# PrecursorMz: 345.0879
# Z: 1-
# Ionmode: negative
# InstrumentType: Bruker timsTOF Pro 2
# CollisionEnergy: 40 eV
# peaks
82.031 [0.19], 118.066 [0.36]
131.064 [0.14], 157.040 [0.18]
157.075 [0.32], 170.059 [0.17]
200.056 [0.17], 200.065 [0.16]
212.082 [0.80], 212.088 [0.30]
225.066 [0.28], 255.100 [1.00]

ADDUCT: [M-H]-
FORMULA: C15H15ClN6O2
GROUPS: amide; benzene ring; aryl chloride
NAME: 3-(5-chloro-3-methyl-1,2-oxazol-4-yl)-N-{3-[(2H-1,2,3,4-tetrazol-5-yl)methyl]phenyl}propanamide
SMILES: Cc1noc(Cl)c1CCC(=O)Nc1cccc(Cc2nn[nH]n2)c1
